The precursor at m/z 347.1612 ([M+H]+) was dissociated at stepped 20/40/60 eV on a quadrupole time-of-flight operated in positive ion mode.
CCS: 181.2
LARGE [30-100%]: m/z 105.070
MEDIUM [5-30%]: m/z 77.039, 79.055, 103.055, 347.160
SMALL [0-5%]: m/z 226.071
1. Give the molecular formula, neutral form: C18H22N2O5
2. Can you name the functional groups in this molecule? carboxylic acid; amide; lactam; benzene ring; morpholine
3. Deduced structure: Cc1ccc(CN2CC(C(=O)N3CCOC(C(=O)O)C3)CC2=O)cc1
